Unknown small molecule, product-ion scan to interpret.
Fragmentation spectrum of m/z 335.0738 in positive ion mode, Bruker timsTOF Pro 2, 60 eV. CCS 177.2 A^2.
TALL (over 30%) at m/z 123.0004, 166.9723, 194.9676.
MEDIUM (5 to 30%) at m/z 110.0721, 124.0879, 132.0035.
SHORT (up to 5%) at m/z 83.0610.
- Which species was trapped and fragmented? [M+H]+
- Neutral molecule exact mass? 334.0655
- Predicted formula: C15H15ClN4OS
- Predicted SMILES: CC(CNC(=O)c1sc2ccccc2c1Cl)c1nncn1C
- Compound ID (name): 3-chloro-N-[2-(4-methyl-4H-1,2,4-triazol-3-yl)propyl]-1-benzothiophene-2-carboxamide
